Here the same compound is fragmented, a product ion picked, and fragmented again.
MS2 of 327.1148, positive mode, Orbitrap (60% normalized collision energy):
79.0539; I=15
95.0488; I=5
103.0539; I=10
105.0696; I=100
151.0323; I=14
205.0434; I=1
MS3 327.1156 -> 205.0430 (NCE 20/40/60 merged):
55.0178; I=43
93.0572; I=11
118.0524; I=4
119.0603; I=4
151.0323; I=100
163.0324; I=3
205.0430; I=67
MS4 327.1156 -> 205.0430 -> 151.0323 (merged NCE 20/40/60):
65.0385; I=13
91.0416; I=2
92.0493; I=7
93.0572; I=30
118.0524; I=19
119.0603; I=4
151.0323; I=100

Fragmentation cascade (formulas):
C18H19N2O2S+ -(C8H10O)-> C10H9N2OS+ -(C3H2O)-> C7H7N2S+
Q: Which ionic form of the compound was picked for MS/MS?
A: [M+H]+
Q: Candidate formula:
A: C18H18N2O2S
Q: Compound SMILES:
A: O=C(O)CCn1c(SCCc2ccccc2)nc2ccccc21
